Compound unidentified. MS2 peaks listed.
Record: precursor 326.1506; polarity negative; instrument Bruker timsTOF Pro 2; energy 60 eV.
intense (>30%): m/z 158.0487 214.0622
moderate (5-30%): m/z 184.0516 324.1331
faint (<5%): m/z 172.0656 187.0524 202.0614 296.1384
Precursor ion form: [M-H]-. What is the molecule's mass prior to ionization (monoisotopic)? 327.1583. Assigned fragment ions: 214.0622 C11H8N3O2-, 202.0614 C10H8N3O2-, 187.0524 C10H7N2O2-, 184.0516 C10H6N3O-, 158.0487 C9H6N2O-. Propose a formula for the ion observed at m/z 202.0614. C10H8N3O2-. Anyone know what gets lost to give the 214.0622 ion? C7H12O. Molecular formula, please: C18H21N3O3. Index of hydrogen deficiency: 10. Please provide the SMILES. Cc1nc2cc(C(=O)N3CCCCC34CCOC4)ccc2c(=O)[nH]1.
